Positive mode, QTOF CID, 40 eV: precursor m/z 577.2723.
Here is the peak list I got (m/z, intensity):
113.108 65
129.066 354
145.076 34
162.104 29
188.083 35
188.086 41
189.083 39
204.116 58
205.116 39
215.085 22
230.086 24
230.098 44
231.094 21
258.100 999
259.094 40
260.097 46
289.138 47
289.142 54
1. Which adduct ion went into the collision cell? [2M+H]+
2. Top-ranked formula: C13H16N6O2
3. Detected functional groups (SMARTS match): amide, imide, urea, benzene ring
4. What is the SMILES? CNC(=O)NC(=O)CCn1nnc(-c2ccccc2C)n1
5. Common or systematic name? 3-methyl-1-{3-[5-(2-methylphenyl)-2H-1,2,3,4-tetrazol-2-yl]propanoyl}urea
